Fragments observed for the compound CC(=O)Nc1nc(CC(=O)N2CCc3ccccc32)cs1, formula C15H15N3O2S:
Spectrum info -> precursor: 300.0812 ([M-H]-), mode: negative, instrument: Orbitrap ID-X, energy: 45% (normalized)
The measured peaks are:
Abundant [above 30% of base peak]: [83.024 181.007 [C7H5N2O2S-] 57.975 138.996 [C5H3N2OS-]]
Less abundant [5-30%]: [155.004 300.080 [C15H14N3O2S-] 231.059 [C12H11N2OS-] 113.017 [C4H5N2S-] 258.070 [C13H12N3OS-] 137.989 [C5H2N2OS-] 155.028 [C6H7N2OS-] 118.066 [C8H8N-]]
